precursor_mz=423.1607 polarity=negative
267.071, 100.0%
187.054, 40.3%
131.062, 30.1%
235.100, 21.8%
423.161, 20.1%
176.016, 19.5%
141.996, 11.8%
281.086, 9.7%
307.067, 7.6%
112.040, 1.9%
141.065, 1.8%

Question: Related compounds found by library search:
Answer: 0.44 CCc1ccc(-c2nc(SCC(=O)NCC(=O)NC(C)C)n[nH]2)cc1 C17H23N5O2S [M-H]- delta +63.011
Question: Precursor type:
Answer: [M-H]-
Question: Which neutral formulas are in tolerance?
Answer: C21H24N6O2S (-0.4 ppm), C12H30ClFN6O5S (+2.1 ppm), C18H22F2N6O4 (+2.2 ppm), C19H23F3N6S (+5.4 ppm), C15H32Cl2F2N4OS (+8.9 ppm); 182 CHNOPSFCl formulas within 10 ppm
Question: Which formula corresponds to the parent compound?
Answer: C21H24N6O2S
Question: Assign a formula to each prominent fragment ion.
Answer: 307.067 C16H11N4OS-; 281.086 C15H13N4S-; 267.071 C14H11N4S-; 235.100 C14H11N4-; 187.054 C7H11N2O2S-; 141.996 C5H4NO2S-
Question: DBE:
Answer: 13
Question: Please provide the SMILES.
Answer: Cc1ccccc1-n1c(SCC(=O)NC(C)C(=O)N(C)C)nnc1-c1ccncc1
Question: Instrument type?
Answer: Bruker timsTOF Pro 2
Question: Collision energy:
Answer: 20/40/60 eV combined
Question: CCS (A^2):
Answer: 195.6
